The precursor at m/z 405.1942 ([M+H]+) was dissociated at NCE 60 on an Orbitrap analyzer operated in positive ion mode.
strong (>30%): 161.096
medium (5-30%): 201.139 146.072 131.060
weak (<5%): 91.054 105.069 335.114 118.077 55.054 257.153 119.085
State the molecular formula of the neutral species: C20H28N4O3S. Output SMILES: Cn1cc(S(=O)(=O)N2CCCN(C(=O)c3ccc(C(C)(C)C)cc3)CC2)cn1.
